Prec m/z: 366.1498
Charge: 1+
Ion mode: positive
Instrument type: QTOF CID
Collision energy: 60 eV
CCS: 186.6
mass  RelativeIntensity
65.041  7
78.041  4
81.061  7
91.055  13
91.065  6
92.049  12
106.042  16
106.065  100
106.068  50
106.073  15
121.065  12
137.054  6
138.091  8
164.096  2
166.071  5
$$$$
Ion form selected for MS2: [M+NH4]+. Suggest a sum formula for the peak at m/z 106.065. C7H8N+. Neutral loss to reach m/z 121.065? C9H15N3O3S. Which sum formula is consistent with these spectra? C17H20N2O4S. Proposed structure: c1cc(CC(=O)NC)ccc1NS(=O)(=O)c1ccc(OC)cc1C.
